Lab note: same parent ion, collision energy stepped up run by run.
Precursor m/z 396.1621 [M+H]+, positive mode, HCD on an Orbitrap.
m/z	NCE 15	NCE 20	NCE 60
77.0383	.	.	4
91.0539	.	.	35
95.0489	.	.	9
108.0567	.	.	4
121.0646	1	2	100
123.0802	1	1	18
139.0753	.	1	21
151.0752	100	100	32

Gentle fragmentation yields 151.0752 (C9H11O2+) as the main ion, while stronger fragmentation makes 121.0646 (C8H9O+) the main ion.
Which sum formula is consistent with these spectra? C23H22FNO4. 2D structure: COc1ccc(OC)c(CN(C(C)=O)c2cc(F)ccc2Oc2ccccc2)c1.
